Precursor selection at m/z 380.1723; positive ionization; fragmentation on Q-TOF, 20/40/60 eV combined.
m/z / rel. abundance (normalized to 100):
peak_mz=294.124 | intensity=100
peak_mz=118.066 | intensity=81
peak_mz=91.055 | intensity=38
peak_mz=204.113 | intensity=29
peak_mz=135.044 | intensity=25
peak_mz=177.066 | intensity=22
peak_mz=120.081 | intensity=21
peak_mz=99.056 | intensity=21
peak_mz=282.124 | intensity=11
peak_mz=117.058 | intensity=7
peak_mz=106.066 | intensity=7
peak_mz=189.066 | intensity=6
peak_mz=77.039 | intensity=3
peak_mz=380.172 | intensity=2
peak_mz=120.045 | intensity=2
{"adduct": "[M+H]+", "formula": "C20H21N5O3", "smiles": "COc1ccccc1-c1nnc(CNc2ccccc2CN2CCNC2=O)o1"}
